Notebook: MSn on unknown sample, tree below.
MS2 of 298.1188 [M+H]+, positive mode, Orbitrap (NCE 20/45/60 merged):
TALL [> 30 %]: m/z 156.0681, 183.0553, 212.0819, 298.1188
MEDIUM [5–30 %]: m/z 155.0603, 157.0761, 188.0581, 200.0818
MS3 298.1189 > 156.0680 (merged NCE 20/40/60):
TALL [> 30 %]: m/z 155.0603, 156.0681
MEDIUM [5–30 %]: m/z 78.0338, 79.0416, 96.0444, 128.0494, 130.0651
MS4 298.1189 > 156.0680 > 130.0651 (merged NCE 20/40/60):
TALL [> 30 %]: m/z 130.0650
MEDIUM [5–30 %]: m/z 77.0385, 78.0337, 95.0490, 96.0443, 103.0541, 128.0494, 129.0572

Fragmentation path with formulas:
C16H16N3O3+ -(C6H8NO3)-> C10H8N2+ -(CN)-> C9H8N+
- Neutral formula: C16H15N3O3
- Best-matching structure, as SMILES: c1(C(=O)NCC2(C(=O)O)CC2)ccc(-c2ccccn2)nc1
